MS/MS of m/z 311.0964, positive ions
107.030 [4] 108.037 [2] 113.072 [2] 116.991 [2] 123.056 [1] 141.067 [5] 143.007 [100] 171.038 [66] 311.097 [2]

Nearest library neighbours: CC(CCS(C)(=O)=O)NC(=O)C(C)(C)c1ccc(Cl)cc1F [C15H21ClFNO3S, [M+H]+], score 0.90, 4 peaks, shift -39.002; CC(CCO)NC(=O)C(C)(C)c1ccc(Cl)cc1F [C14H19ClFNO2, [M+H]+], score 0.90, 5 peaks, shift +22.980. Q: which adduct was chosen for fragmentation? [M+H]+. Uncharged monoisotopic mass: 310.0884. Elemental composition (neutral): C15H16ClFN2O2. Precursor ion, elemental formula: C15H17ClFN2O2+. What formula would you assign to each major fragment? 171.038 C9H9ClF+; 141.067 C6H9N2O2+. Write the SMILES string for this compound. Cc1noc(C)c1NC(=O)C(C)(C)c1cccc(Cl)c1F. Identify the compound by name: 2-(3-chloro-2-fluorophenyl)-N-(3,5-dimethyl-1,2-oxazol-4-yl)-2-methylpropanamide. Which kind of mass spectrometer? Bruker timsTOF Pro 2. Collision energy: stepped 20/40/60 eV. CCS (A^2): 169.3.
